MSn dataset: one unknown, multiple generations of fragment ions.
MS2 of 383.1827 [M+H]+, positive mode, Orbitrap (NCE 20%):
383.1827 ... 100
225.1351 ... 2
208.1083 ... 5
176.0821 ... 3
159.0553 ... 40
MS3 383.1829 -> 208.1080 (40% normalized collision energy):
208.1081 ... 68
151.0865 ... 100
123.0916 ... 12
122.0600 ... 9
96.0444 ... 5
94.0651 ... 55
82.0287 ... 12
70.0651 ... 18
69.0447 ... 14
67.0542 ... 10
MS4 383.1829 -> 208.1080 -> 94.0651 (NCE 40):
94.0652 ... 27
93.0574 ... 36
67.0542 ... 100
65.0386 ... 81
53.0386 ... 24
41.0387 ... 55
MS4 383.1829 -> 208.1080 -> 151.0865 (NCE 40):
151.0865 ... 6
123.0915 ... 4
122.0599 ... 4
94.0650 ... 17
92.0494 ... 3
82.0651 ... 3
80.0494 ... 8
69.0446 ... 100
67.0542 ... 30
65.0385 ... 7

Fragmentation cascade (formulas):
C19H23N6O3+ -(C9H9N3O)-> C10H14N3O2+ -(C4H6N2O2)-> C6H8N+
C19H23N6O3+ -(C9H9N3O)-> C10H14N3O2+ -(C2H3NO)-> C8H11N2O+
1. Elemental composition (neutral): C19H22N6O3
2. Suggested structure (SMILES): Cn1c(N2CCC(NC(=O)Cc3cn4ccccc4n3)C2)cc(=O)n(C)c1=O
